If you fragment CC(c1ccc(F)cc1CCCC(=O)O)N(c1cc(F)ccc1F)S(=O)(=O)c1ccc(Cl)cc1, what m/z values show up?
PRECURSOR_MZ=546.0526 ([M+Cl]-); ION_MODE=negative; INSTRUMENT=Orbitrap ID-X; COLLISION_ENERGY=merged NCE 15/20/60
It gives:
<pre>
127.0236: 2
128.0311: 9
218.0169: 6
238.0233: 11
301.9848: 100
510.0746: 41 <C24H20ClF3NO4S->
</pre>
